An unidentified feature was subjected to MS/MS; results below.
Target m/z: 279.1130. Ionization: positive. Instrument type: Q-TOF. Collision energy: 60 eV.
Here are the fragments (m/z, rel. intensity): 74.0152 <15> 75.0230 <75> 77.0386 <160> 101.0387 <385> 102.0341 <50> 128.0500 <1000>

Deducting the [M+H]+ adduct from the precursor gives 279.1130 - 1.0073 = 278.1057 Da.
Taking C17H14N2O2 from the 29 candidates at 10 ppm (+0.7 ppm error, RDBE 12).
Annotated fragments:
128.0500 C9H6N+, loss of C8H9NO2
102.0341 C7H4N+, loss of C10H11NO2
77.0386 C6H5+, loss of C11H10N2O2; phenyl
75.0230 C6H3+, loss of C11H12N2O2
Rough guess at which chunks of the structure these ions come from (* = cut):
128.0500 *c1nccc2ccccc12
77.0386 *c1ccc(*)cc1
75.0230 *c1ccc(*)cc1
Structure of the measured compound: N-(4-methoxyphenyl)isoquinoline-1-carboxamide, C17H14N2O2, COc1ccc(NC(=O)c2nccc3ccccc23)cc1.
Isomers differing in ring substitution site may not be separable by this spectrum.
